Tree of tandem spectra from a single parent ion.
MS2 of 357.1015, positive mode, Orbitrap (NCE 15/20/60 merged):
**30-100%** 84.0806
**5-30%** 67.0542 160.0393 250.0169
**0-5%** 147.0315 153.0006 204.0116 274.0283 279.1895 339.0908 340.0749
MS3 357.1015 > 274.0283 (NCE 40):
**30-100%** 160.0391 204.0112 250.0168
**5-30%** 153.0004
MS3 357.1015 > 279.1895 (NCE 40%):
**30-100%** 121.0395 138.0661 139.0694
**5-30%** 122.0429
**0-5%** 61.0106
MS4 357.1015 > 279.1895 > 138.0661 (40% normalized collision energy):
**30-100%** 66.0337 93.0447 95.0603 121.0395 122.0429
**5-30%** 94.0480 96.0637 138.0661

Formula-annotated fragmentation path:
C17H17N4O3S+ -(C5H9N)-> C12H8N3O3S+
Q: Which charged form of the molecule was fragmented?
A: [M+H]+
Q: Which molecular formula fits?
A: C17H16N4O3S
Q: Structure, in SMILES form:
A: NC1(c2noc(-c3csc(-c4ccc5c(c4)OCO5)n3)n2)CCCC1
